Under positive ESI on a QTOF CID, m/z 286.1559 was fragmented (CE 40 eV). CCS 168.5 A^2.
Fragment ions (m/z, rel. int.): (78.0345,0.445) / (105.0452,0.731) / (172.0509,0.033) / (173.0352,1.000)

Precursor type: [M+H]+. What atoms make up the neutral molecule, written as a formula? C16H19N3O2. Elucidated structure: O=C(NCC1CCCCC1)c1cnc2ccccn2c1=O.
